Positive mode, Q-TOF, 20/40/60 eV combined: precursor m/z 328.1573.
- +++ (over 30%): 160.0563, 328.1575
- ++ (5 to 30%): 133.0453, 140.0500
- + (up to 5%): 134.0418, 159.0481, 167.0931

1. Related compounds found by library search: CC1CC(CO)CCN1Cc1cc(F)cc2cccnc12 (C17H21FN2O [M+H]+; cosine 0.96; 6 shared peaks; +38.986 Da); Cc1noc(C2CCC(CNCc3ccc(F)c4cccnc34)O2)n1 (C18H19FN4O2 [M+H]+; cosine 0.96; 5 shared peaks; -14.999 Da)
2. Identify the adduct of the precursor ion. [M+H]+
3. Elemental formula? C17H18FN5O
4. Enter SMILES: O=c1nc(C2CCCN(Cc3cc(F)cc4cccnc34)C2)[nH][nH]1
5. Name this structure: 5-{1-[(6-fluoroquinolin-8-yl)methyl]piperidin-3-yl}-2,3-dihydro-1H-1,2,4-triazol-3-one
